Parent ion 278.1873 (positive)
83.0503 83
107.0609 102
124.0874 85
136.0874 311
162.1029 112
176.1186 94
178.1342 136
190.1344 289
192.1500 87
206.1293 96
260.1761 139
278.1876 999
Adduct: [M+H]+
Formula: C15H23N3O2
Precursor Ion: C15H24N3O2+
Groups: morpholine, pyrimidine
Smiles: Cc1cnc(N2CC(C)(C)OC3(CCOC3)C2)nc1C
Instrument: Bruker timsTOF Pro 2
Collision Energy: 20/40/60 eV combined
Ccs: 166.4
